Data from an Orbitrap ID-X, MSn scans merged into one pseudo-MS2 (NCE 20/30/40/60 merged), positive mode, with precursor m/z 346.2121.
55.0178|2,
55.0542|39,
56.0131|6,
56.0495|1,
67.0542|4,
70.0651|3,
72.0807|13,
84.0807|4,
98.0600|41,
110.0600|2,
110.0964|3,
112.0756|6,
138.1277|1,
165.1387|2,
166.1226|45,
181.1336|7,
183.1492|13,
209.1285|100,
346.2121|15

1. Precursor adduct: [M+H]+
2. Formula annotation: C19H27N3O3
3. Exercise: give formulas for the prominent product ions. 209.1285 C11H17N2O2+, 183.1492 C10H19N2O+, 181.1336 C10H17N2O+, 166.1226 C10H16NO+, 112.0756 C6H10NO+, 98.0600 C5H8NO+, 72.0807 C4H10N+, 55.0542 C4H7+
4. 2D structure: O=C(NCCc1cccc(O)c1)N1CCC(C(=O)N2CCCC2)CC1
